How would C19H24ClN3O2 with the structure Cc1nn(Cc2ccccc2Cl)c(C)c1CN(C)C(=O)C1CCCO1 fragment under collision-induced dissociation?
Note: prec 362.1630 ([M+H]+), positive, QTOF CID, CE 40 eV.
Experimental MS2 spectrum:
**Minor (≤ 5 %)** 89.0397
**Intermediate (5–30 %)** 109.0769 / 233.0848
**Dominant (> 30 %)** 125.0158
Collision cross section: 183.8
